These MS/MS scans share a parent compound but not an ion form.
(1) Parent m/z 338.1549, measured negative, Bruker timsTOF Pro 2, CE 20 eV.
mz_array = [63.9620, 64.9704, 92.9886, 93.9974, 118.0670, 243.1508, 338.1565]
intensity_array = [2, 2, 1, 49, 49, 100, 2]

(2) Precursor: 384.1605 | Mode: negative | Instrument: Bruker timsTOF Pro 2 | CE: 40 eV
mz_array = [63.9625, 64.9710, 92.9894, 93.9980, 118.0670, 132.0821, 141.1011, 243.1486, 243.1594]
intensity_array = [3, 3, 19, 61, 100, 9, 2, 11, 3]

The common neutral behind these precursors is 339.1622 from 338.1549 as [M-H]-, 339.1623 from 384.1605 as [M+HCOO]-.
Anyone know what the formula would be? C16H25N3O3S. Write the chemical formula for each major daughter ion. from the [M+HCOO]- precursor, 243.1486 C15H19N2O-; 132.0821 C9H10N-; 118.0670 C8H8N-; 93.9980 CH4NO2S-; 92.9894 CH3NO2S-. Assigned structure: CNS(=O)(=O)Cc1ccc(CNC(=O)NC2CCCCC2)cc1.
